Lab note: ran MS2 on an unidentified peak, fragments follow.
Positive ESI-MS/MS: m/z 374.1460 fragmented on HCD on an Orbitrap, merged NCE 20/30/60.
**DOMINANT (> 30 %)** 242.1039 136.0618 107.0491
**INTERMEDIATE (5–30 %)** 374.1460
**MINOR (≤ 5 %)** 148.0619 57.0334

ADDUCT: [M+H]+
NEUTRAL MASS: 373.1386
PRECURSOR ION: C17H20N5O5+
FRAGMENTS: 242.1039 C12H12N5O+, 136.0618 C5H6N5+, 107.0491 C7H7O+
NEUTRAL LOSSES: C5H8O4 (an anhydropentose) to 242.1039
DIAGNOSTIC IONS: 136.0618 = protonated adenine; 107.0491 = hydroxybenzyl
FORMULA: C17H19N5O5
RDBE: 11
CLASS: Purine nucleosides
NP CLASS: Carbohydrates > Nucleosides
GROUPS: phenol, alcohol, aniline nitrogen, benzene ring, imidazole, pyrimidine
SMILES: OCC1OC(n2cnc3c(NCc4ccc(O)cc4)ncnc32)C(O)C1O
NAME: N6-(4-Hydroxybenzyl)-adenosine
REPORTED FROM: Solanum lycopersicum, Gastrodia elata
